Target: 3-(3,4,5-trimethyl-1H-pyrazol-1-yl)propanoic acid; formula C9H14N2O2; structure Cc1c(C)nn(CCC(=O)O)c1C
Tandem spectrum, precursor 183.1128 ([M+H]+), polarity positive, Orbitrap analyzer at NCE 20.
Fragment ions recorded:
55.018 3 C3H3O+
57.070 4
111.091 64 C6H11N2+
123.091 7 C7H11N2+
127.050 19
165.102 41 C9H13N2O+
183.113 100 C9H15N2O2+
